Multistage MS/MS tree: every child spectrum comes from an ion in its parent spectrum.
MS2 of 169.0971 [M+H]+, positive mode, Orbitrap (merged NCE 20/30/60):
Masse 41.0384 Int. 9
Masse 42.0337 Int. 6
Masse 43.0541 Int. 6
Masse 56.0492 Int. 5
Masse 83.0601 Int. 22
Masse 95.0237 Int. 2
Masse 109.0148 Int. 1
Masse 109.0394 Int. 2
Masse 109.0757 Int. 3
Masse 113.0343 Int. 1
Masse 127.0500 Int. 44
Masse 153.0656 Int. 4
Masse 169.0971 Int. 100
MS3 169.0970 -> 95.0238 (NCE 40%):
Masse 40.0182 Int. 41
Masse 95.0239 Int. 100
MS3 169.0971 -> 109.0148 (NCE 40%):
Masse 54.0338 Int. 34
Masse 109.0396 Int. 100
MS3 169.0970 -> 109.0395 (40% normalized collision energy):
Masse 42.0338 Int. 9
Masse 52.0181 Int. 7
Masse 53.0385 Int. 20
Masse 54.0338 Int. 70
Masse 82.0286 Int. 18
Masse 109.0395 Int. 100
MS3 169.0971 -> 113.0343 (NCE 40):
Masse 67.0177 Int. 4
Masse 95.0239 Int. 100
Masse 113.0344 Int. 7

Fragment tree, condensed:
C8H13N2O2+ -(C4H10O)-> C4H3N2O+
C8H13N2O2+ -(C3H10N)-> C5H3NO2+
C8H13N2O2+ -(C3H8O)-> C5H5N2O+
C8H13N2O2+ -(C4H8)-> C4H5N2O2+
What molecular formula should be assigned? C8H12N2O2. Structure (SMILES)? CC(C)c1cc(C(=O)O)n(C)n1.
